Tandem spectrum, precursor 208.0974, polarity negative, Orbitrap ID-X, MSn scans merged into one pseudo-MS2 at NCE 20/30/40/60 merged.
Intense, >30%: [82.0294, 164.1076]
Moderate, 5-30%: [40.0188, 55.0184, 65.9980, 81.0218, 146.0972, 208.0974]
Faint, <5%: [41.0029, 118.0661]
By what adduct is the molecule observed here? [M-H]-. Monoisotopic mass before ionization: 209.1052. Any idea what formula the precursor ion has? C11H14NO3-. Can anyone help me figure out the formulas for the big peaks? 164.1076 C10H14NO-, 146.0972 C10H12N-, 118.0661 C8H8N-, 82.0294 C4H4NO-, 81.0218 C4H3NO-, 65.9980 C3NO-. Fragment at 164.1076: C10H14NO-. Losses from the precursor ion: CO2 (carbon dioxide) to 164.1076. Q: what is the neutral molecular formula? C11H15NO3. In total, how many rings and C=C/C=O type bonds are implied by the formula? 5. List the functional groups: carboxylic acid. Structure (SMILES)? Cc1onc(C2CCCCC2)c1C(=O)O. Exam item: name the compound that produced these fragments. 3-cyclohexyl-5-methyl-1,2-oxazole-4-carboxylic acid.
